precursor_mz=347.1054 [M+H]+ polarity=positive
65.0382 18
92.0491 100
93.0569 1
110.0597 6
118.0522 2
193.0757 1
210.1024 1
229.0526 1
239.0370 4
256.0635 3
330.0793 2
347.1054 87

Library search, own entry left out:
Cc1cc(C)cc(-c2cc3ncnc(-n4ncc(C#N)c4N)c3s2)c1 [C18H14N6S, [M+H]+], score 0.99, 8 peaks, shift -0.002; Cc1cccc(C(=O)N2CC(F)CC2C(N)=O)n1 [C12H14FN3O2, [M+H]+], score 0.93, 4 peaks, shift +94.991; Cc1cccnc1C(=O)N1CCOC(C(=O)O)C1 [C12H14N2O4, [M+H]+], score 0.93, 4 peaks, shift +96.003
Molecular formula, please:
C20H15ClN4
Which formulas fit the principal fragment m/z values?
239.0370 C14H8ClN2+; 92.0491 C6H6N+
Structural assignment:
Clc1ccc(-c2nc(NCc3cccnc3)c3ccccc3n2)cc1
Which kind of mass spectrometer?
Orbitrap ID-X
Collision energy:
stepped or merged NCE 20/60
